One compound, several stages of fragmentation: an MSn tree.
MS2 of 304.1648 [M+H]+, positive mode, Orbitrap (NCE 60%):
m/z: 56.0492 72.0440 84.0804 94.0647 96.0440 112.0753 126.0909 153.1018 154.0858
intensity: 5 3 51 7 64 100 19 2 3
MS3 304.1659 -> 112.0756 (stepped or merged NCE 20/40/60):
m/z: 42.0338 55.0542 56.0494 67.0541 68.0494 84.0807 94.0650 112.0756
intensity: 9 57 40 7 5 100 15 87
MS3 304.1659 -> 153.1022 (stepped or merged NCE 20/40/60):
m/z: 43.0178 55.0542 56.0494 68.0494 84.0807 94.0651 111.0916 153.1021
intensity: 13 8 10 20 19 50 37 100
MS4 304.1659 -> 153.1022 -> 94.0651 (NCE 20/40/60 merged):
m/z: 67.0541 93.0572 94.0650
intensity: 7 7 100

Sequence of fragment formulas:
C16H22N3O3+ -(C10H12N2O2)-> C6H10NO+
C16H22N3O3+ -(C8H9NO2)-> C8H13N2O+ -(C2H5NO)-> C6H8N+
{"formula": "C16H21N3O3", "smiles": "c1cnccc1OC1CN(C(=O)C2CCN(C(C)=O)CC2)C1"}
